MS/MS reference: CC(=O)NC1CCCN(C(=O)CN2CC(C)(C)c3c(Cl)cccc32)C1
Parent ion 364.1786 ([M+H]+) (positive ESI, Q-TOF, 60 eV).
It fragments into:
- 117.0582 | 503 "C8H7N+"
- 131.0736 | 309 "C9H9N+"
- 144.0816 | 807 "C10H10N+"
- 152.0270 | 396 "C8H7ClN+"
- 159.1047 | 453 "C11H13N+"
- 164.0271 | 486 "C9H7ClN+"
- 194.0739 | 999 "C11H13ClN+"
